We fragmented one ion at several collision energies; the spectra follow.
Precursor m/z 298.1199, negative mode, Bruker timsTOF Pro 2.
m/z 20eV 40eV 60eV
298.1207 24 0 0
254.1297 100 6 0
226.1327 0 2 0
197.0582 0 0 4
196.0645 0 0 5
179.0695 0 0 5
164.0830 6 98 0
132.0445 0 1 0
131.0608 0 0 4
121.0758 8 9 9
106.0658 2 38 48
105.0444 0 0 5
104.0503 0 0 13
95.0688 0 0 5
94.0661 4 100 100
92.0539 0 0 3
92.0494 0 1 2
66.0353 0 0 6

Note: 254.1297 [C15H16N3O-] is the top peak at low CE, replaced by 94.0661 [C6H8N-] once the energy is high.
Q: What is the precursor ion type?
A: [M-H]-
Q: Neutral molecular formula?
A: C16H17N3O3
Q: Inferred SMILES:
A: Cc1ccc(NC(=O)c2c(C3CC3)cnn2C)cc1C(=O)O
